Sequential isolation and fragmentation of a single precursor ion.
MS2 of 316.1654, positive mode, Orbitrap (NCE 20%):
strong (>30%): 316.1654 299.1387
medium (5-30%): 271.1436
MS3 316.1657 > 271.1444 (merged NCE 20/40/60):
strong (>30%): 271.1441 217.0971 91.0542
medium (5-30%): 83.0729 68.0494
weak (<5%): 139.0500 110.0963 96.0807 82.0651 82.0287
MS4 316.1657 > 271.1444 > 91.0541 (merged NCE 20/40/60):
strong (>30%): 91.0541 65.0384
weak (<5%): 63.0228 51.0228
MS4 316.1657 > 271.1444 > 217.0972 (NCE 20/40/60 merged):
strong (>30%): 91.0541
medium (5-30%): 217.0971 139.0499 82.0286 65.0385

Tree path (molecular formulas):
C17H22N3O3+ -(CH3NO)-> C16H19N2O2+ -(C9H12N2O2)-> C7H7+
C17H22N3O3+ -(CH3NO)-> C16H19N2O2+ -(C4H6)-> C12H13N2O2+
Which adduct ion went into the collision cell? [M+H]+. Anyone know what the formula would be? C17H21N3O3. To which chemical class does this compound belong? Amino acids, peptides, and analogues. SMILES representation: NC(=O)C1CCN(C2CC(=O)N(Cc3ccccc3)C2=O)CC1.
